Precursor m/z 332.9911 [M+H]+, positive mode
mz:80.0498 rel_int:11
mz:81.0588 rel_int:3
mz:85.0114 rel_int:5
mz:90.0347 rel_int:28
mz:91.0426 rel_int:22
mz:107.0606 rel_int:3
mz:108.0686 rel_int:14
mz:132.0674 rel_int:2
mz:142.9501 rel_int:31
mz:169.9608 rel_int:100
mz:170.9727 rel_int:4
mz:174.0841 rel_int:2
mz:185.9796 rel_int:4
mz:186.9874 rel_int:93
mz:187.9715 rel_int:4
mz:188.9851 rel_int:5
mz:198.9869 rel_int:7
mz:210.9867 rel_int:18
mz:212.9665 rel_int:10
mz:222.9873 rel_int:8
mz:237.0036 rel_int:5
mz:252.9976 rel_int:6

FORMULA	C11H13BrN2O3S
FRAGMENTS	186.9874 C6H8BrN2+, 169.9608 C6H5BrN+, 90.0347 C6H4N+
SMILES	Cc1cc(NC(=O)C2CCS(=O)(=O)C2)ncc1Br
INSTRUMENT	Bruker timsTOF Pro 2
COLLISION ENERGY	60 eV
CCS	164.7
